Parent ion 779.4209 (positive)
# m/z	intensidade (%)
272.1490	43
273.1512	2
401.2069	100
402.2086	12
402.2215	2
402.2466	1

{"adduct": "[2M+Na]+", "formula": "C21H26N6O", "groups": "amide, secondary amine, benzene ring, indole, pyrrolidine, pyrimidine", "smiles": "CNC(=O)c1nc(C)c(C)c(N2CCC(NCc3cccc4cc[nH]c34)C2)n1", "instrument": "Bruker timsTOF Pro 2", "collision_energy": "60 eV", "ccs": "272.6"}
